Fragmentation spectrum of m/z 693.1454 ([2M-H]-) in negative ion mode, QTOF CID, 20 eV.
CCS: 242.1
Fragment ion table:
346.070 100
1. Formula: C13H13ClF3N5O
